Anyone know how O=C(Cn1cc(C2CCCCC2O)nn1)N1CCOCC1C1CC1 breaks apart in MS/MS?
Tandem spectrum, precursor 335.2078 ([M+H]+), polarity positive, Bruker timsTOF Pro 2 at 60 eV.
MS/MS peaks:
(77.039, 14) [C6H5+]
(79.055, 30) [C6H7+]
(91.055, 19) [C7H7+]
(92.050, 17) [C6H6N+]
(93.057, 22) [C6H7N+]
(106.065, 100) [C7H8N+]
(118.066, 24) [C8H8N+]
(134.097, 85) [C9H12N+]
